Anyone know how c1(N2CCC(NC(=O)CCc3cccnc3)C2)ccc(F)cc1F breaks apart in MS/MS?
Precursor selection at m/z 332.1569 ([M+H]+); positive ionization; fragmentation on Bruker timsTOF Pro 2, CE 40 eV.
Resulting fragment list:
92.050 9 C6H6N+
106.065 76 C7H8N+
134.061 23 C8H8NO+
140.031 25 C7H4F2N+
142.047 14 C7H6F2N+
180.063 8 C10H8F2N+
182.078 100 C10H10F2N+
199.105 7 C10H13F2N2+
CCS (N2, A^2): 171.4
